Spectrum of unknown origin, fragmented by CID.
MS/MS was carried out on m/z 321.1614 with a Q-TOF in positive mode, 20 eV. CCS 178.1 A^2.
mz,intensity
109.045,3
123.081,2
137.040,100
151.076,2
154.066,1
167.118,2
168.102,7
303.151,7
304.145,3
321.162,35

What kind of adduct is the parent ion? [M+H]+
Molecular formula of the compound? C17H21FN2O3
Propose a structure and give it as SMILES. Cc1c(F)cccc1C(=O)NC1CCC(=O)NC1C1CCCO1
